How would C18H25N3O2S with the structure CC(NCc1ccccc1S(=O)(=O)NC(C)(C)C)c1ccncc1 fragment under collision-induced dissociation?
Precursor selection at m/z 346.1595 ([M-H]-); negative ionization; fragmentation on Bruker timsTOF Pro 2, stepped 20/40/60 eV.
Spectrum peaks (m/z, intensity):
-----
    mz=346.159 int=1000
    mz=239.085 int=304
    mz=226.090 int=277
    mz=106.066 int=263
    mz=212.076 int=59
    mz=299.155 int=37
    mz=79.981 int=21
-----
